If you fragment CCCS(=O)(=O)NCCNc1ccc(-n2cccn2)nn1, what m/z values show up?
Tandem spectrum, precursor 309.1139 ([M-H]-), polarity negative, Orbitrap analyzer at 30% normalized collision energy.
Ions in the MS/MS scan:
[(79.9806) 7; (122.0274) 100; (160.0619) 47; (203.1040) 58; (309.1129) 22]
